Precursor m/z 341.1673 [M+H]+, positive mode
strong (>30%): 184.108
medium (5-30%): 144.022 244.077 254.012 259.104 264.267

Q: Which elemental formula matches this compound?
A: C17H22F2N2O3
Q: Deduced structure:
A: COC1CCCCN(CC(=O)N(C)Cc2c(F)cccc2F)C1=O
Q: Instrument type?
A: Bruker timsTOF Pro 2
Q: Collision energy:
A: stepped 20/40/60 eV
Q: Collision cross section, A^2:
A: 260.3
